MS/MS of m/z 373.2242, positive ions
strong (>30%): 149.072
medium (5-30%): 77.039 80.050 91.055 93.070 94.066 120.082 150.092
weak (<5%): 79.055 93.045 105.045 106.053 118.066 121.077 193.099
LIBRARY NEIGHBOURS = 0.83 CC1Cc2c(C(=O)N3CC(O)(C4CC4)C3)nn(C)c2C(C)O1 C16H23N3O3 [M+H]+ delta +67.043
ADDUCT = [M+H]+
FORMULA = C20H28N4O3
FRAGMENTS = 150.092 C9H12NO+; 149.072 C8H9N2O+; 120.082 C8H10N+; 94.066 C6H8N+; 91.055 C7H7+
RDBE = 9
SMILES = COc1c(C)cnc(CN(C)C(=O)c2c3c(nn2C)C(C)OC(C)C3)c1C
INSTRUMENT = Bruker timsTOF Pro 2
COLLISION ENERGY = 60 eV
CCS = 197.7
